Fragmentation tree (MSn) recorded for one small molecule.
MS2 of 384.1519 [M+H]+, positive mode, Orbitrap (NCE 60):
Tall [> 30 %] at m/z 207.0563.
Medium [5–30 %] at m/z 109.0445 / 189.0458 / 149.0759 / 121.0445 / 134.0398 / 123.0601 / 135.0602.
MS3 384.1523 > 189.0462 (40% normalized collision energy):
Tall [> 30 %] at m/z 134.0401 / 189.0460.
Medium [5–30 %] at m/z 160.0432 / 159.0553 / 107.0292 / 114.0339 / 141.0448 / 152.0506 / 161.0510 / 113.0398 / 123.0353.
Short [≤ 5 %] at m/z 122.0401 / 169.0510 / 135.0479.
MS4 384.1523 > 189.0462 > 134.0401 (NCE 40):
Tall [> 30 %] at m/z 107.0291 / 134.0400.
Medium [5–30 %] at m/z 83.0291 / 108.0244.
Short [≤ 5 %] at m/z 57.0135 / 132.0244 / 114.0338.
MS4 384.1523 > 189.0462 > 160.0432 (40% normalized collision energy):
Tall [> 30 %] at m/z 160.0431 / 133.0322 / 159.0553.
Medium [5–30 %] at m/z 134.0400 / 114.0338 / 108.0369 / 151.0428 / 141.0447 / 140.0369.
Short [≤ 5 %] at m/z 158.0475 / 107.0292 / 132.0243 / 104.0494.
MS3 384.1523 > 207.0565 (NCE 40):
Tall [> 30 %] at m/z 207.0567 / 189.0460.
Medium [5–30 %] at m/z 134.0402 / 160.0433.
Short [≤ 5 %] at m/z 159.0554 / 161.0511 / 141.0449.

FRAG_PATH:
C21H20F2N3O2+ -(C11H14FNO)-> C10H6FN2O+ -(C2HNO)-> C8H5FN+
C21H20F2N3O2+ -(C11H14FNO)-> C10H6FN2O+ -(CHO)-> C9H5FN2+
Question: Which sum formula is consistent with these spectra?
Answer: C21H19F2N3O2
Question: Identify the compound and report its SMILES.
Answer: O=C(NC1(c2ccc(F)cc2)CCOCC1)c1ccn(-c2ccccc2F)n1
